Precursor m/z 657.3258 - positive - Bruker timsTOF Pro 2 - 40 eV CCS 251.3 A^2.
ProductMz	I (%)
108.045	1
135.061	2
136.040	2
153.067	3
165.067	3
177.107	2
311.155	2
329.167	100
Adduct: [2M+H]+
Neutral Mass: 328.1587
Formula: C19H21FN2O2
Rdbe: 10
Smiles: Cc1cc(O)nc(C(=O)N2CCCC2(C)Cc2cccc(F)c2)c1
Name: 6-{2-[(3-fluorophenyl)methyl]-2-methylpyrrolidine-1-carbonyl}-4-methylpyridin-2-ol
